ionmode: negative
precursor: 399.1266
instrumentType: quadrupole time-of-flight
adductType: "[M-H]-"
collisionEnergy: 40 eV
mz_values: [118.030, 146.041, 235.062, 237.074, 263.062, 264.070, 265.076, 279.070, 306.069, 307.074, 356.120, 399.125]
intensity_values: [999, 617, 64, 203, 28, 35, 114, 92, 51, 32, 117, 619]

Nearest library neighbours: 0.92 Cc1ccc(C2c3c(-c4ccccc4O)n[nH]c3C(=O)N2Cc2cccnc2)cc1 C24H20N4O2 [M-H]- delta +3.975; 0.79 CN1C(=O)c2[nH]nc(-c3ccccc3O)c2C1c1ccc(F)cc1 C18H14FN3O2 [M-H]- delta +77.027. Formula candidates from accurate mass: C23H17FN4O2 (+0.8 ppm), C14H20N6O8 (-1.0 ppm), C23H25FOS2 (+2.0 ppm), C12H21N10O2PS (+7.9 ppm); 162 CHNOPSFCl formulas within 10 ppm. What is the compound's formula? C23H17FN4O2. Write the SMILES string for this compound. O=C1c2[nH]nc(-c3ccccc3O)c2C(c2ccc(F)cc2)N1Cc1cccnc1. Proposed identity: 4-(4-fluorophenyl)-3-(2-hydroxyphenyl)-5-[(pyridin-3-yl)methyl]-1H,4H,5H,6H-pyrrolo[3,4-c]pyrazol-6-one.
